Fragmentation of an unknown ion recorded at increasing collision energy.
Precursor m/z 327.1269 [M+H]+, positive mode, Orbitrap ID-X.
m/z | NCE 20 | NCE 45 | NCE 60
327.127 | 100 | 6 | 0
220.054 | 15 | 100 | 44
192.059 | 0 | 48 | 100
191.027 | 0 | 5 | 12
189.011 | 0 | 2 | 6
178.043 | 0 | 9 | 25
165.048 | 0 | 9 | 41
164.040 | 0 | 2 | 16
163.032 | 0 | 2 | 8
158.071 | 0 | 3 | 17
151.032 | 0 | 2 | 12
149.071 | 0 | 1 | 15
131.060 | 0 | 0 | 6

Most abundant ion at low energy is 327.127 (C17H19N4OS+); at high energy it is 192.059 (C9H10N3S+).
What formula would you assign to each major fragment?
220.054 C10H10N3OS+; 192.059 C9H10N3S+; 191.027 C9H7N2OS+; 178.043 C8H8N3S+; 151.032 C7H7N2S+
Best-fit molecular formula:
C17H18N4OS
What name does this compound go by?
3-amino-N-benzyl-4-(dimethylamino)thieno[2,3-b]pyridine-2-carboxamide
SMILES:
CN(C)c1ccnc2sc(C(=O)NCc3ccccc3)c(N)c12
